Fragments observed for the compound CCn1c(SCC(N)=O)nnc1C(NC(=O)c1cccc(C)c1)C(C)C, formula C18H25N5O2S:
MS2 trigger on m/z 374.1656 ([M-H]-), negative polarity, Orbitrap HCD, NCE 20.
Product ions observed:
**> 30 %** 374.163 [C18H24N5O2S-],317.142 [C16H21N4OS-],41.998 [CNO-],285.169 [C16H21N4O-],114.996
